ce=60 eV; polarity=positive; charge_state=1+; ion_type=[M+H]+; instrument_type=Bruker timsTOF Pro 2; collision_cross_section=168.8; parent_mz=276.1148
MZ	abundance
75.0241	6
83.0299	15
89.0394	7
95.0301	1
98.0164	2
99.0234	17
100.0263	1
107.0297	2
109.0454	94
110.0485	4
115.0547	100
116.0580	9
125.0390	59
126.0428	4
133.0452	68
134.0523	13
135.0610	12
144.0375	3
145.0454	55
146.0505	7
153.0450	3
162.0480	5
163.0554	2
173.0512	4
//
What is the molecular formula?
C14H14FN3O2
2D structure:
n1c(C)noc1CNC(=O)C1CC1c1cccc(F)c1
What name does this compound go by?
2-(3-fluorophenyl)-N-[(3-methyl-1,2,4-oxadiazol-5-yl)methyl]cyclopropane-1-carboxamide
